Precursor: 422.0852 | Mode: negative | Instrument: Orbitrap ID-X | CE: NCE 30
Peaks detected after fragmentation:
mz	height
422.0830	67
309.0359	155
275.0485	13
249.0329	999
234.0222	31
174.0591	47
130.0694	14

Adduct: [M-H]-
Neutral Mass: 423.0923
Formula: C18H21N3O5S2
Name: Prinomastat
Smiles: CC1(C)SCCN(S(=O)(=O)c2ccc(Oc3ccncc3)cc2)C1C(=O)NO
